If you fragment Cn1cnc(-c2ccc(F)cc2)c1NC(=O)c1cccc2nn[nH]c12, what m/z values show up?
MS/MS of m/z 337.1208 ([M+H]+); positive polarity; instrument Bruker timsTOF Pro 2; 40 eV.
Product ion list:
**30-100%** 120.0445 146.0352 191.0853 192.0933 218.0730
**5-30%** 90.0338 92.0493 118.0291
